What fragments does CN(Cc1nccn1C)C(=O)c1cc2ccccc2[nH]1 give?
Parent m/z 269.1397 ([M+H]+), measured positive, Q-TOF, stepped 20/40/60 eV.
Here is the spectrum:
#mz | norm. int. | label
83.0607 | 3 | C4H7N2+
89.0389 | 9 | 
95.0610 | 100 | C5H7N2+
116.0504 | 5 | C8H6N+
126.1032 | 24 | C6H12N3+
144.0452 | 11 | C9H6NO+
212.1190 | 2 | 
238.0976 | 7 | C14H12N3O+
269.1398 | 11 | C15H17N4O+
CCS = 165.2
